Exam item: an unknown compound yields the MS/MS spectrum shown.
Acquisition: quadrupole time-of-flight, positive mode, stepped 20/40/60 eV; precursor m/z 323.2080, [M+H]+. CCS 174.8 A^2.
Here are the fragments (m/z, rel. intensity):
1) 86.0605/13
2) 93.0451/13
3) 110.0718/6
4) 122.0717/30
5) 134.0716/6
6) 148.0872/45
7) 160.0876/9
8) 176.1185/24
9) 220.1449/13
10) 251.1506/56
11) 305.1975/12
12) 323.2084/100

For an [M+H]+ ion, the uncharged species has mass 323.2080 - 1.0073 = 322.2007 Da.
Exam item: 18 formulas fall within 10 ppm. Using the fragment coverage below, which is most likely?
C16H26N4O3 +0.7 ppm, 100%
C10H27N8O2P +3.9 ppm, 44%
C9H23FN10O2 +5.5 ppm, 49%
C14H23FN8 -7.0 ppm, 59%
C12H22N10O +9.1 ppm, 70%
Most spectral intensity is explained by C16H26N4O3; it sits at +0.7 ppm with RDBE 6.
Here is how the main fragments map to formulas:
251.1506 C12H19N4O2+, loss of C4H8O
220.1449 C12H18N3O+, loss of C4H9NO2
176.1185 C10H14N3+, loss of C6H13NO3
148.0872 C8H10N3+, loss of C8H17NO3
122.0717 C6H8N3+, loss of C10H19NO3
93.0451 C5H5N2+, loss of C11H22N2O3
86.0605 C4H8NO+, loss of C12H19N3O2
Fragmentation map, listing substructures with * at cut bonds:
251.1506 *C(COCC(=O)N(C)C)CN(*)c1nccc(C)n1
220.1449 *CC1CN(c2nccc(C)n2)CC(C)(C)O1
176.1185 *CN(CC(*)(C)C)c1nccc(C)n1
93.0451 *c1nccc(C)n1
The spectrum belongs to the C16H26N4O3 compound Cc1ccnc(N2CC(COCC(=O)N(C)C)OC(C)(C)C2)n1.
